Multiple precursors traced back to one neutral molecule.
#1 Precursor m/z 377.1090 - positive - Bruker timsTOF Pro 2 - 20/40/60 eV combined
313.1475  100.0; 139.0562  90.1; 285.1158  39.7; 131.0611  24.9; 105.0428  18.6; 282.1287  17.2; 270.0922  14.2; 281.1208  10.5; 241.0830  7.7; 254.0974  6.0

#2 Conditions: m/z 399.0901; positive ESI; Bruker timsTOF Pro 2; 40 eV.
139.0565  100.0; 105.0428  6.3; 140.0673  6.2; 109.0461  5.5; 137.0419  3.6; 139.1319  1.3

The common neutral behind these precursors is 376.1017 from 377.1090 as [M+H]+, 376.1009 from 399.0901 as [M+Na]+.
1. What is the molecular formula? C17H17FN4O3S
2. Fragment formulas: from the [M+Na]+ precursor, 139.0565 C8H8FO+, 109.0461 C7H6F+
3. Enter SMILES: CCn1c(-c2ccccn2)nnc1S(=O)(=O)Cc1ccc(OC)c(F)c1
